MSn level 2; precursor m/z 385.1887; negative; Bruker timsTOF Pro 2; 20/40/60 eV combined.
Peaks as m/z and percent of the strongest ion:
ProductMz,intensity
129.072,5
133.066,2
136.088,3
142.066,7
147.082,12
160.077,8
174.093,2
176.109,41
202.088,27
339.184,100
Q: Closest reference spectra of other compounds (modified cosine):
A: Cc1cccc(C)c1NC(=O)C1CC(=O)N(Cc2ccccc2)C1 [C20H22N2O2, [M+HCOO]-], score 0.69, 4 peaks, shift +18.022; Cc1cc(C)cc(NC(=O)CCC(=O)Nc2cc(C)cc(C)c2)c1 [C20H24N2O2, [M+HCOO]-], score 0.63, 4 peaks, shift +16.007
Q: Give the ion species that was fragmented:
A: [M+HCOO]-
Q: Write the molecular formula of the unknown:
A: C19H24N4O2
Q: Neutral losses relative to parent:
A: CH2O2 (formic acid from the adduct) to 339.184
Q: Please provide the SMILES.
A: Cn1cc(NC(=O)NCC2(c3ccccc3)CC(O)C2)c(C2CC2)n1
